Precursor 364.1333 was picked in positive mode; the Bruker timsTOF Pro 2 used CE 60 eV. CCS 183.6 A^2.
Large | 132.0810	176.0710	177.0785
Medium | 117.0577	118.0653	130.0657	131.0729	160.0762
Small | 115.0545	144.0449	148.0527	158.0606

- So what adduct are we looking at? [M+H]+
- What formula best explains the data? C17H21N3O4S
- Which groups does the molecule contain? carboxylic acid; aniline nitrogen; sulfonamide; benzene ring; imidazole
- Elucidated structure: S(=O)(=O)(c1cn(CC(C)C)cn1)N1CCCc2cc(C(=O)O)ccc21
- Proper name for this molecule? 1-{[1-(2-methylpropyl)-1H-imidazol-4-yl]sulfonyl}-1,2,3,4-tetrahydroquinoline-6-carboxylic acid
